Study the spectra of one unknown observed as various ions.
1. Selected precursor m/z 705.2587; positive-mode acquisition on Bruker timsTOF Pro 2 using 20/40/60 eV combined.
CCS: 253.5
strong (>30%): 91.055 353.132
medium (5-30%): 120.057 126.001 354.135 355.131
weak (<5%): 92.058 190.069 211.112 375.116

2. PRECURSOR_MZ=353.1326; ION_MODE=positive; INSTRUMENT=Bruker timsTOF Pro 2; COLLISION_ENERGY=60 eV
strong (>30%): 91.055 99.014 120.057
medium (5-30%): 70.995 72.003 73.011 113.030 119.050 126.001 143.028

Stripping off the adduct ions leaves 352.1257 from 705.2587 as [2M+H]+; 352.1253 from 353.1326 as [M+H]+.
- What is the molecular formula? C20H20N2O2S
- For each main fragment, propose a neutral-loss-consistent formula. from the [M+H]+ precursor, 126.001 C5H4NOS+; 120.057 C8H8O+; 119.050 C8H7O+; 99.014 C4H5NS+; 91.055 C7H7+
- Please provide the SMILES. Cc1ncsc1C(=O)NCCc1ccc(OCc2ccccc2)cc1
